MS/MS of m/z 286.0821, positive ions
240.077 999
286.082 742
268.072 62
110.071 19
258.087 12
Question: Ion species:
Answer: [M+H]+
Question: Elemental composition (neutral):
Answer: C14H11N3O4
Question: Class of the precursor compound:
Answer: Carboxylic acids and derivatives / Amino acids, peptides, and analogues
Question: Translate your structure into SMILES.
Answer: O=C(O)C(Cc1cnc[nH]1)N1C(=O)c2ccccc2C1=O
Question: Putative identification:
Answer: phathalic-anhydride L-histidine
Question: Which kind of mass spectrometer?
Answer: Orbitrap ID-X
Question: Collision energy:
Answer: NCE 20%
